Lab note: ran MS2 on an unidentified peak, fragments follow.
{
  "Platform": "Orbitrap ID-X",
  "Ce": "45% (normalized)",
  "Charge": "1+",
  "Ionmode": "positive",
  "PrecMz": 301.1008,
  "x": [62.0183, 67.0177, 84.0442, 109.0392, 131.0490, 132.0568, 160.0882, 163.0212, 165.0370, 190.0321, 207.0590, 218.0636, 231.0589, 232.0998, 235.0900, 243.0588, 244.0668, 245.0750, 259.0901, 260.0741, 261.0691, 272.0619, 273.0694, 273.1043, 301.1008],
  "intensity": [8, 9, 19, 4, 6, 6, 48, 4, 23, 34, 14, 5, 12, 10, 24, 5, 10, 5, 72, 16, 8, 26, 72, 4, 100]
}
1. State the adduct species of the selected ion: [M+H]+
2. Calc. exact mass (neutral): 300.0932
3. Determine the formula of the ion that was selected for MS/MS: C16H17N2O2S+
4. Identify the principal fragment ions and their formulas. 273.0694 C14H13N2O2S+; 272.0619 C14H12N2O2S+; 259.0901 C14H15N2OS+; 244.0668 C13H12N2OS+; 231.0589 C12H11N2OS+
5. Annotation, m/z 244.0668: C13H12N2OS+
6. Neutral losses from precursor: C2H4 (ethylene) to 273.0694
7. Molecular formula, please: C16H16N2O2S
8. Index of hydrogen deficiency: 10
9. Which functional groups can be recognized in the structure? benzene ring, thiazole, pyrimidine
10. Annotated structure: CCOc1ccc(-c2c(C)sc3nc(=O)cc(C)n23)cc1
